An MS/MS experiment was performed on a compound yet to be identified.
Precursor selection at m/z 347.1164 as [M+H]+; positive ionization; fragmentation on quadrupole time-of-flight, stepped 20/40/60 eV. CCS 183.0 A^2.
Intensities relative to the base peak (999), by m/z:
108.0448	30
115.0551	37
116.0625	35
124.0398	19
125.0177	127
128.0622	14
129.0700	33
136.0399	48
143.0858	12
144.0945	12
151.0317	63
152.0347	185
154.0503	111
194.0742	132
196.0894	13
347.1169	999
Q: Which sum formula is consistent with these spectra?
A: C18H19ClN2O3
Q: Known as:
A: 5-[2-(4-chlorophenyl)piperidine-1-carbonyl]-4-methoxy-1,2-dihydropyridin-2-one
Q: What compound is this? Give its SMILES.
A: COc1cc(=O)[nH]cc1C(=O)N1CCCCC1c1ccc(Cl)cc1
